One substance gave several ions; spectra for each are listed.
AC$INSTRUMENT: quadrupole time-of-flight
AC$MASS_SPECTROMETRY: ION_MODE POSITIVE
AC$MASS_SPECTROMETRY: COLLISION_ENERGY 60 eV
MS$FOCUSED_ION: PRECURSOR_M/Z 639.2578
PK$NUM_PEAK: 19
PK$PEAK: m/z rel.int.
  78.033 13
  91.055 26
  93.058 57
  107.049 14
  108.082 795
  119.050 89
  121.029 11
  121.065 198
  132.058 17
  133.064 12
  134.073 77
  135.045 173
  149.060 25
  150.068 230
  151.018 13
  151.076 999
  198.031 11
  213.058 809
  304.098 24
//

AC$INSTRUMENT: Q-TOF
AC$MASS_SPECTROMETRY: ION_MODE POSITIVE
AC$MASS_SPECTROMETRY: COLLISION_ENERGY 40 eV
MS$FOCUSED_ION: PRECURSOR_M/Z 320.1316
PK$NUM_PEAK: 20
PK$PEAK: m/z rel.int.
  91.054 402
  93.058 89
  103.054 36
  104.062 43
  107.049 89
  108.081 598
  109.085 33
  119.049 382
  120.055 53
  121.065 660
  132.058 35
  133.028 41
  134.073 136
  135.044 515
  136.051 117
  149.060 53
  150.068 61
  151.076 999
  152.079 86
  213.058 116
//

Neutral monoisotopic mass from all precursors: 319.1253 from 639.2578 as [2M+H]+; 319.1243 from 320.1316 as [M+H]+.
Q: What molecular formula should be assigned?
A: C17H21NO3S
Q: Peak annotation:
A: from the [2M+H]+ precursor, 213.058 C10H13O3S+; 134.073 C9H10O+; 108.082 C7H10N+; 93.058 C6H7N+
Q: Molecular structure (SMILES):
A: COc1cc(C(C)Nc2cccc(C)c2)ccc1S(C)(=O)=O
